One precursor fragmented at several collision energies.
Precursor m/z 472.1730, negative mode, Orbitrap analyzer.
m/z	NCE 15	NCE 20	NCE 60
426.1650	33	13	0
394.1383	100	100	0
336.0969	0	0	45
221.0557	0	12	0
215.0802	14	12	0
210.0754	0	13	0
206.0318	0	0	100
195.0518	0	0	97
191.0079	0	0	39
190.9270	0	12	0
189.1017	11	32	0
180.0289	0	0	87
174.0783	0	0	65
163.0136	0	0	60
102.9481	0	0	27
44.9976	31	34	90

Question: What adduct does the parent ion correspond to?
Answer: [M+HCOO]-
Question: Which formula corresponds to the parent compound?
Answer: C22H25N3O6
Question: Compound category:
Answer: Benzene and substituted derivatives / Benzoic acids and derivatives
Question: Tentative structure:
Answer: COC(=O)c1cc(OC)c(OC)cc1NC(=O)NCCc1c[nH]c2ccc(OC)cc12
Question: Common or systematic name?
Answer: methyl 4,5-dimethoxy-2-({[2-(5-methoxy-1H-indol-3-yl)ethyl]carbamoyl}amino)benzoate
